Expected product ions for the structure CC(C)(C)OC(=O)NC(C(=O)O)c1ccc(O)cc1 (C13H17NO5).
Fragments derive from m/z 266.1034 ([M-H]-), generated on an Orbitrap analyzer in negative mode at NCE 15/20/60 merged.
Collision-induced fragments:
41.998   7 (CNO-); 57.034   4 (C3H5O-); 93.034   22 (C6H5O-); 118.029   28 (C7H4NO-); 120.045   100 (C7H6NO-); 148.040   47 (C8H6NO2-); 166.050   4 (C8H8NO3-); 192.029   51 (C9H6NO4-)
